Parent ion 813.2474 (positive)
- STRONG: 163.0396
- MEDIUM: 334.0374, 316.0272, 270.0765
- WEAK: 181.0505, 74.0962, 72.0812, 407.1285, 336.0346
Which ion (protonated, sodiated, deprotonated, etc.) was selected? [2M+H]+. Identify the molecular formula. C19H22N2O6S. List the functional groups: amide; phenol; sulfonamide; benzene ring. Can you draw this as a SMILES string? CCN(CC)S(=O)(=O)c1ccc(O)c(NC(=O)c2cccc3c2OCCO3)c1. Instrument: Bruker timsTOF Pro 2. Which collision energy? 60 eV. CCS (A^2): 273.8.
